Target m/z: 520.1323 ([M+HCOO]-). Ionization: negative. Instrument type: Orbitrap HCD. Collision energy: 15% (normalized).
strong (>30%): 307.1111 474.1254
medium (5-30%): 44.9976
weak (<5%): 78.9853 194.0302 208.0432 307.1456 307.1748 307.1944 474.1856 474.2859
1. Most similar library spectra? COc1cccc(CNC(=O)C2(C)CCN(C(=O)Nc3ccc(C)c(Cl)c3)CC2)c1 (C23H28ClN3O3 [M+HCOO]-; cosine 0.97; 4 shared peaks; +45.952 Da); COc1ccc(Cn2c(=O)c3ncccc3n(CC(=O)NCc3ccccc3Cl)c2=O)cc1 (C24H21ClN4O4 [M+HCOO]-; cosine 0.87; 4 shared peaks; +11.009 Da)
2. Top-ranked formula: C23H26ClN3O4S
3. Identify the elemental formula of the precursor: C24H27ClN3O6S-
4. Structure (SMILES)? CCN(CC)C(=O)Cn1cc(S(=O)(=O)CC(=O)NCc2ccccc2Cl)c2ccccc21
